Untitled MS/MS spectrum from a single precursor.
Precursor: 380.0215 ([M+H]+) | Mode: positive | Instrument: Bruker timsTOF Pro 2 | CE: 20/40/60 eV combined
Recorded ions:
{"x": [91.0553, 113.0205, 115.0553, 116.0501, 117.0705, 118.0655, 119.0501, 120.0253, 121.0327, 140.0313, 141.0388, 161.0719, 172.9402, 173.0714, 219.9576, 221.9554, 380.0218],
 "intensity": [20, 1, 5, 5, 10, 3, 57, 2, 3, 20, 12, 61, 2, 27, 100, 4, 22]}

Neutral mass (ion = [M+H]+): 380.0215 - 1.0073 = 379.0142 Da.
Elemental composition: C16H12BrF2N3O, +2.8 ppm, RDBE 11.
Peak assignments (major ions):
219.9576 C7H5BrF2N+, loss of C9H8N2O
173.0714 C10H9N2O+, loss of C6H4BrF2N
161.0719 C9H9N2O+, loss of C7H4BrF2N
141.0388 C7H5F2N+, loss of C9H8BrN2O
140.0313 C7H4F2N+, loss of C9H9BrN2O
121.0327 C7H4FN+, loss of C9H9BrFN2O
Which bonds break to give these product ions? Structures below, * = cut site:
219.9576 *CNc1c(F)cc(F)cc1Br
173.0714 *Cc1nnc(-c2ccccc2C)o1
161.0719 *c1nnc(-c2ccccc2C)o1
141.0388 *CNc1c(*)cc(F)cc1F
Pretty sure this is 2-bromo-4,6-difluoro-N-{[5-(2-methylphenyl)-1,3,4-oxadiazol-2-yl]methyl}aniline, C16H12BrF2N3O, SMILES Cc1ccccc1-c1nnc(CNc2c(F)cc(F)cc2Br)o1.
